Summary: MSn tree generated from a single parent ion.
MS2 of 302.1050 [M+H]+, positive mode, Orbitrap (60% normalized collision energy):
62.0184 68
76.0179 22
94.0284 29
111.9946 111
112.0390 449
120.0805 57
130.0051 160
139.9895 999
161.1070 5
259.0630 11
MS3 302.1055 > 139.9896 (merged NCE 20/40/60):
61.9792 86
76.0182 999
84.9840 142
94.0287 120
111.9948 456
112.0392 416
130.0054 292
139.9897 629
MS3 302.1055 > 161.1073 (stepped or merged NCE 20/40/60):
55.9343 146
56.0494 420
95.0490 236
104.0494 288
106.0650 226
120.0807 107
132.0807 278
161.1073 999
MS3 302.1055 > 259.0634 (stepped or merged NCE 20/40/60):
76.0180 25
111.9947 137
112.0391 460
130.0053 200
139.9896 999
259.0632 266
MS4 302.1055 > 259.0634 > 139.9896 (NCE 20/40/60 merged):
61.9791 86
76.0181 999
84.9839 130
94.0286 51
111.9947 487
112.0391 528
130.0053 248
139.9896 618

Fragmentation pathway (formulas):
C16H17ClN3O+ -(C10H14N2)-> C6H3ClNO+
C16H17ClN3O+ -(C6H4ClNO)-> C10H13N2+
C16H17ClN3O+ -(C2H5N)-> C14H12ClN2O+ -(C8H9N)-> C6H3ClNO+
Formula	C16H16ClN3O
Smiles	O=C(c1cccnc1Cl)N1CCN(c2ccccc2)CC1
Name	1-(2-CHLORONICOTINOYL)-4-PHENYLPIPERAZINE
